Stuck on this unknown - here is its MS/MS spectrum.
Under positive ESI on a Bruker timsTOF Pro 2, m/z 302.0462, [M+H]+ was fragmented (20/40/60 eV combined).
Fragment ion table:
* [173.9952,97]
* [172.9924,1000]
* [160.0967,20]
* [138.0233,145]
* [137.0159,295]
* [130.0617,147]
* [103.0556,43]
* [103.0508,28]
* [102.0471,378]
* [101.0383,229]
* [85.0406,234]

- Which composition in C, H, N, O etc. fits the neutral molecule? C12H13Cl2N3O2
- Exam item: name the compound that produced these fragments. N-[1-(3,4-dichlorophenyl)ethyl]-2-oxoimidazolidine-4-carboxamide
- Give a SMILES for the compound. CC(NC(=O)C1CNC(=O)N1)c1ccc(Cl)c(Cl)c1
